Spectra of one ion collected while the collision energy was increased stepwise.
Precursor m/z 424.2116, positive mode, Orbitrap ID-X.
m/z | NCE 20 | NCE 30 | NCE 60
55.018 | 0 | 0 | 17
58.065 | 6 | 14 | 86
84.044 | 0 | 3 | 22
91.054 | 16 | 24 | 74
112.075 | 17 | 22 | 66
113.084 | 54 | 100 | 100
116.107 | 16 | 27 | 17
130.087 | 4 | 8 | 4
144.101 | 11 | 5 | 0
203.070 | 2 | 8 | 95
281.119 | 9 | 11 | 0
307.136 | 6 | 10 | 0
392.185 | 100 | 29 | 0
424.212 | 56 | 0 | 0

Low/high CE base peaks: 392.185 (C24H26NO4+) / 113.084 (C6H11NO+).
- How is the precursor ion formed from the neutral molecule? [M+H]+
- Fragment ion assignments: 392.185 C24H26NO4+; 281.119 C18H17O3+; 203.070 C12H11O3+; 144.101 C7H14NO2+; 116.107 C6H14NO+; 113.084 C6H11NO+; 112.075 C6H10NO+; 91.054 C7H7+
- Predicted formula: C25H29NO5
- Annotation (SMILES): COCCCNC(=O)C(C)Oc1cc(C)cc2oc(=O)c(Cc3ccccc3)c(C)c12
